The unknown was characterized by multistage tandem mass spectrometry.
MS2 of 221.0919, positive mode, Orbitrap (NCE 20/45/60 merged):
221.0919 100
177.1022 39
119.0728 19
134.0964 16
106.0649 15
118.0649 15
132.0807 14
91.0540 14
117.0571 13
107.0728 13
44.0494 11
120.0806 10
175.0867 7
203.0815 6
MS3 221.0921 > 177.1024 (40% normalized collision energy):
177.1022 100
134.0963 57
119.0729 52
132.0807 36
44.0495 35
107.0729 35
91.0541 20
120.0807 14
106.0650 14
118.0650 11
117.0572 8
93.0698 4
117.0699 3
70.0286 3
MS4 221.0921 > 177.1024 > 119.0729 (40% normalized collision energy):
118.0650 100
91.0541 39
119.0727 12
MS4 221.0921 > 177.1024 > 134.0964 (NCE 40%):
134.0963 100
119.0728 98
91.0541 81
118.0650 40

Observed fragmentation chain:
C11H13N2O3+ -(CO2)-> C10H13N2O+ -(C2H4NO)-> C8H9N+
C11H13N2O3+ -(CO2)-> C10H13N2O+ -(CHNO)-> C9H12N+
ADDUCT: [M+H]+
FORMULA: C11H12N2O3
SMILES: Cc1cc(C(=O)O)ccc1N1CCNC1=O
